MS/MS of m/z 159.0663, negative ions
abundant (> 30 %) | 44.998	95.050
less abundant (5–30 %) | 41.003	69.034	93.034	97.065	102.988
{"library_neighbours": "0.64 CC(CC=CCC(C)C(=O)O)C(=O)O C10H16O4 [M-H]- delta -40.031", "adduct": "[M-H]-", "candidate_formulas": "C7H12O4 (+0.1 ppm)", "formula": "C7H12O4", "name": "pimelic acid", "smiles": "O=C(O)CCCCCC(=O)O", "reported_from": "Caenorhabditis elegans", "instrument": "Orbitrap ID-X", "collision_energy": "NCE 60"}
